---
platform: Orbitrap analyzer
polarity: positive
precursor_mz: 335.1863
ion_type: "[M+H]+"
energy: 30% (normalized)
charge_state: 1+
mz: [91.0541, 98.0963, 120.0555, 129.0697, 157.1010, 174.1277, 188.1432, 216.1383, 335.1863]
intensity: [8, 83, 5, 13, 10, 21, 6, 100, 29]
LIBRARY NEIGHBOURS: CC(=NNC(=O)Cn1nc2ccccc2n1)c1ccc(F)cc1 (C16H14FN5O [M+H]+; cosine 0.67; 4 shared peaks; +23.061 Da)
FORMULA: C20H22N4O
FRAGMENTS: 216.1383 C14H18NO+; 188.1432 C13H18N+; 174.1277 C12H16N+; 157.1010 C12H13+; 129.0697 C10H9+; 120.0555 C6H6N3+; 98.0963 C6H12N+; 91.0541 C7H7+
DIAGNOSTIC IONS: 91.0541 = benzyl/tropylium
RDBE: 12
GROUPS: amide; benzene ring
SMILES: O=C(Cn1nnc2ccccc21)N1CCCCCC1c1ccccc1
